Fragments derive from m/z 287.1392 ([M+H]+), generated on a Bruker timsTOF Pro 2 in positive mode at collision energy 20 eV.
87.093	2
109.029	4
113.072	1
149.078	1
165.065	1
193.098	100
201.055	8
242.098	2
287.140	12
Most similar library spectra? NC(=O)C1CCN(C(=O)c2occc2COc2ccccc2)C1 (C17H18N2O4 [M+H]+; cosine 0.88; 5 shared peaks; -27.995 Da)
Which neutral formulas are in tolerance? C16H18N2O3 (+0.6 ppm), C9H18N8OS (-1.8 ppm), C13H19FN2O4 (-3.4 ppm), C13H25ClF2S (-5.0 ppm); 31 CHNOPSFCl formulas within 10 ppm
Molecular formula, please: C16H18N2O3
Which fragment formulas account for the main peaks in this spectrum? 201.055 C12H9O3+; 193.098 C10H13N2O2+; 109.029 C6H5O2+
Candidate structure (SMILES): NC1CCN(C(=O)c2occc2COc2ccccc2)C1
